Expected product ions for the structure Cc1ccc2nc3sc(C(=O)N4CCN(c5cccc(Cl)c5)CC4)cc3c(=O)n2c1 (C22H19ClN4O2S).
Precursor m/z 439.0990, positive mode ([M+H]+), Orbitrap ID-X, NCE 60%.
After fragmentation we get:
"m/e","int","annotation"
"243.022","1.00","C12H7N2O2S+"
"215.027","0.45","C11H7N2OS+"
"187.032","0.40","C10H7N2S+"
"143.060","0.25","C9H7N2+"
"110.060","0.05",""
"233.039","0.03",""
"217.043","0.02","C11H9N2OS+"
